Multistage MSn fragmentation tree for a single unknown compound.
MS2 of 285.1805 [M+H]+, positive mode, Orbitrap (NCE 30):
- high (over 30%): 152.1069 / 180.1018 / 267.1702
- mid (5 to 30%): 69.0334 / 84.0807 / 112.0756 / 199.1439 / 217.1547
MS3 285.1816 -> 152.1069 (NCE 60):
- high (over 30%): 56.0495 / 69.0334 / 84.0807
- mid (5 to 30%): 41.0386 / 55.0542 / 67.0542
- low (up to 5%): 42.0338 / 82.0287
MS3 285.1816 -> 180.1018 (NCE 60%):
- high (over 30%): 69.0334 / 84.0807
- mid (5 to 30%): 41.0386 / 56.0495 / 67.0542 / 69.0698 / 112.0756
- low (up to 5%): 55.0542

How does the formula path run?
C14H25N2O4+ -(C5H11NO3)-> C9H14NO+
C14H25N2O4+ -(C4H11NO2)-> C10H14NO2+
Question: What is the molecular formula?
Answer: C14H24N2O4
Question: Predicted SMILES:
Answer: CC(O)(CO)CNC(=O)C1CCCN(C(=O)C2CC2)C1
